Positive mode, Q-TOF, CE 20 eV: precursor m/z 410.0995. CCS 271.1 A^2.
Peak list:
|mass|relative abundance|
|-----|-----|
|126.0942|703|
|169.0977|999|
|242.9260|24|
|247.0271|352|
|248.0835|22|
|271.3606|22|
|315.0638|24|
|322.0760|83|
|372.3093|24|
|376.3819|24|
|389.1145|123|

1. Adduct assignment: [M+H]+
2. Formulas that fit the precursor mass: C15H18F3N3O5S (+0.7 ppm), C12H17ClFN7O6 (+2.3 ppm), C14H21Cl2F4N3O2 (-6.0 ppm), C16H17FN5O5P (-7.1 ppm); 197 CHNOPSFCl formulas within 10 ppm
3. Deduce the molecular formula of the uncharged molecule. C15H18F3N3O5S
4. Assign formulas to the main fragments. 169.0977 C8H13N2O2+
5. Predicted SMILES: NC(=O)NC(=O)C1CCC(NS(=O)(=O)c2cccc(OC(F)(F)F)c2)CC1
6. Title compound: {4-[3-(trifluoromethoxy)benzenesulfonamido]cyclohexanecarbonyl}urea
